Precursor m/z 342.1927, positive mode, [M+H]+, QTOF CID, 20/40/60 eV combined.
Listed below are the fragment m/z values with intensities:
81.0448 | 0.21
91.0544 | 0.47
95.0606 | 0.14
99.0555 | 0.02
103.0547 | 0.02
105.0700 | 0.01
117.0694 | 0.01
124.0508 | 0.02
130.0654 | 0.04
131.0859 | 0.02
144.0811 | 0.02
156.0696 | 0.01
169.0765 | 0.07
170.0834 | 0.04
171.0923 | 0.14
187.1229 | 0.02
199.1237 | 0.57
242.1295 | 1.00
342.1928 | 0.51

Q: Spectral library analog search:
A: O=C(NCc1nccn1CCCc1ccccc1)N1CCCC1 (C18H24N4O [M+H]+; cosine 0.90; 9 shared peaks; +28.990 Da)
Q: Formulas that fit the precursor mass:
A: C9H25FN9O2P (+0.4 ppm), C18H23N5O2 (+0.7 ppm), C17H27NO6 (+4.6 ppm), C16H22F3N5 (+7.9 ppm); 32 CHNOPSFCl formulas within 10 ppm
Q: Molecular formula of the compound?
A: C18H23N5O2
Q: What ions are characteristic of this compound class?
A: 91.0544 = benzyl/tropylium
Q: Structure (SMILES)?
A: O=C1CN(C(=O)NCc2nccn2CCCc2ccccc2)CCN1
